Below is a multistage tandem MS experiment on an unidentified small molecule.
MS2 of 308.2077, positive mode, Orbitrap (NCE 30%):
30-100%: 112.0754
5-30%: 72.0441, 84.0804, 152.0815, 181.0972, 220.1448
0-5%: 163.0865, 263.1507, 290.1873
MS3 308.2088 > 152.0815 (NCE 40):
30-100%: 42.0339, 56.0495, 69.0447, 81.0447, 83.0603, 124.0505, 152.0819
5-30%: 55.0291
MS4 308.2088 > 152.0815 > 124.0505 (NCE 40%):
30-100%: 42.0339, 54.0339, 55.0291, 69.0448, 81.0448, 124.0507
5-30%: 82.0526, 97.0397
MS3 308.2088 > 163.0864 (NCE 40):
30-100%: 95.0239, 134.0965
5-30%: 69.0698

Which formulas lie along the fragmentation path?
C15H26N5O2+ -(C8H16N2O)-> C7H10N3O+ -(C2H4)-> C5H6N3O+
C15H26N5O2+ -(C6H15N3O)-> C9H11N2O+
Q: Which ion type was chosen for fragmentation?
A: [M+H]+
Q: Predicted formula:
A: C15H25N5O2
Q: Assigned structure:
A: CCc1nn(C)cc1NC(=O)C1CCN(C(=O)N(C)C)CC1
Q: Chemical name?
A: N4-(3-ethyl-1-methyl-1H-pyrazol-4-yl)-N1,N1-dimethylpiperidine-1,4-dicarboxamide
